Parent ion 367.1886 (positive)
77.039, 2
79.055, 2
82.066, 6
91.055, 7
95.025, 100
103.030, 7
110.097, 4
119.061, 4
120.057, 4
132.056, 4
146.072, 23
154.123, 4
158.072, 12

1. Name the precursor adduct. [M+H]+
2. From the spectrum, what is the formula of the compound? C19H22N6O2
3. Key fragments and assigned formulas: 158.072 C9H8N3+; 146.072 C8H8N3+; 103.030 C6H3N2+; 95.025 C4H3N2O+; 91.055 C7H7+
4. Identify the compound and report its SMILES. N#Cc1ccc(NC2CCOC2C2CCN(C(=O)c3cc[nH]n3)CC2)nc1
5. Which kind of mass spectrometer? Bruker timsTOF Pro 2
6. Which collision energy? 60 eV
7. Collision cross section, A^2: 184.4
